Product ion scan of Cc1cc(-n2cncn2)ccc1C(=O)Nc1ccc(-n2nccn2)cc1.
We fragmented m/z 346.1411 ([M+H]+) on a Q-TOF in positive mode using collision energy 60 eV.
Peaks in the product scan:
```text
77.039 | 23
104.050 | 100
131.061 | 55
132.045 | 63
158.072 | 28
159.056 | 25
159.078 | 26
186.067 | 31
```
